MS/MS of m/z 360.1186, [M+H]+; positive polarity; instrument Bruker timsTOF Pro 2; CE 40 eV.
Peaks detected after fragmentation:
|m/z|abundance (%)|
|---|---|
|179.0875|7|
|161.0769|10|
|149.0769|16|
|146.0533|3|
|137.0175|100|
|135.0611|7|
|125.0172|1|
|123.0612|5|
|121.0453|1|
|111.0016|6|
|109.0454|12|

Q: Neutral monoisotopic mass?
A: 359.1104
Q: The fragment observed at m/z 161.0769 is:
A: C11H10F+
Q: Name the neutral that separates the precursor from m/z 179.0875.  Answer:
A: C7H7N3OS
Q: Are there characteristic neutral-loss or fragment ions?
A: 109.0454 = fluorobenzyl
Q: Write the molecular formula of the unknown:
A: C18H18FN3O2S
Q: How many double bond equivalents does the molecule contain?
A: 11
Q: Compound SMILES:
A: O=C(NCc1cn2ccsc2n1)C1(c2cccc(F)c2)CCOCC1
Q: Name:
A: 4-(3-fluorophenyl)-N-({imidazo[2,1-b][1,3]thiazol-6-yl}methyl)oxane-4-carboxamide
